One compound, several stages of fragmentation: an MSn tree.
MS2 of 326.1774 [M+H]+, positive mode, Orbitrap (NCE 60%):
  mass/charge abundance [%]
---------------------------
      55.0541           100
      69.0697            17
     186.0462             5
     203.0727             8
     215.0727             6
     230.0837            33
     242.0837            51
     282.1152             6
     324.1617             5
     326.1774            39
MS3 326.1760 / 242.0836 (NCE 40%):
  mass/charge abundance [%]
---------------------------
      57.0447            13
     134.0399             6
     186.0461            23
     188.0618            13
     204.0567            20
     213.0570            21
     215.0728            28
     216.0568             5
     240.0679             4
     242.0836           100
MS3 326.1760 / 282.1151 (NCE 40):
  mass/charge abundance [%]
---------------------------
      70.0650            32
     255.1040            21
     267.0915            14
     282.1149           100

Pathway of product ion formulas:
C18H21FN5+, minus C6H12 gives C12H9FN5+
C18H21FN5+, minus C3H8 gives C15H13FN5+
Formula	C18H20FN5
Smiles	CC1CC(C)CN(c2ncnc3c2cnn3-c2ccc(F)cc2)C1
